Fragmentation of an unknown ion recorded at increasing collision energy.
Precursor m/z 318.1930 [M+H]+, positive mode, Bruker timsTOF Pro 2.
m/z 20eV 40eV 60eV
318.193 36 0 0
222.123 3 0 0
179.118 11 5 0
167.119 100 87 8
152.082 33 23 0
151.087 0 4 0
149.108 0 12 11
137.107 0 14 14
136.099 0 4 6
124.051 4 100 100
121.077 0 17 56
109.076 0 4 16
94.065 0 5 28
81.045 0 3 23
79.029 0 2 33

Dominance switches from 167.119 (C9H15N2O+) to 124.051 (C5H6N3O+) across the collision energy range.
{"fragments": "179.118 C10H15N2O+, 167.119 C9H15N2O+, 152.082 C7H10N3O+, 149.108 C9H13N2+, 137.107 C8H13N2+, 124.051 C5H6N3O+, 121.077 C7H9N2+, 109.076 C6H9N2+", "formula": "C16H23N5O2", "smiles": "CCOc1cc(NCC2CCOC2c2ccnn2CC)ncn1"}
